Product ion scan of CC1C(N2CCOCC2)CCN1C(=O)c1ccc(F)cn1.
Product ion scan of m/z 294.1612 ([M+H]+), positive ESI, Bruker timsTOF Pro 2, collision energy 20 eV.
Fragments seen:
mz,intensity,formula
294.162,37,C15H21FN3O2+
266.131,3,C13H17FN3O2+
207.094,100,C11H12FN2O+
189.082,7,C11H10FN2+
154.123,11,C9H16NO+
124.020,10,C6H3FNO+
Ion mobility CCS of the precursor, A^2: 168.7
